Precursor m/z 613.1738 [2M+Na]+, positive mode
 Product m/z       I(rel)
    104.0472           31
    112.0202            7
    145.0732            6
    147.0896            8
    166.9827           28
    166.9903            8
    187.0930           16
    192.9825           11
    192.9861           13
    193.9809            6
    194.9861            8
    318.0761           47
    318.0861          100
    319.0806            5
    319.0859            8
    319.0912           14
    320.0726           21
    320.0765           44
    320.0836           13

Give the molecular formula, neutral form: C12H17N5S2
Please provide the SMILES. Cc1nc(CSc2nnnn2C2CCCCC2)cs1
Instrument: Bruker timsTOF Pro 2
Energy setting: 60 eV
Collision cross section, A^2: 245.9
